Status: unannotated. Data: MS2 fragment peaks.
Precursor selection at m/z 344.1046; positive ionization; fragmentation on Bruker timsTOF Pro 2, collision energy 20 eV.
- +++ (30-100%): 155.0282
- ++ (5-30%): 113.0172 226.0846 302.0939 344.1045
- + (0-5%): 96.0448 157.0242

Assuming [M+H]+, what neutral mass results? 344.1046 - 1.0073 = 343.0973 Da.
Of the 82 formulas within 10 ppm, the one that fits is C15H16F3N3OS (+2.1 ppm, RDBE 8).
Sub-formulas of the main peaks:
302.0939 C13H15F3N3S+, loss of ketene (C2H2O)
155.0282 C6H7N2OS+, loss of C9H10F3N
113.0172 C4H5N2S+, loss of C11H12F3NO
Structural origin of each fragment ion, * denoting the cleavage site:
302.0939 *Nc1nc(CNc2ccccc2CCC(F)(F)F)cs1
155.0282 *Cc1csc(NC(C)=O)n1
In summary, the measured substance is CC(=O)Nc1nc(CNc2ccccc2CCC(F)(F)F)cs1, of composition C15H16F3N3OS.
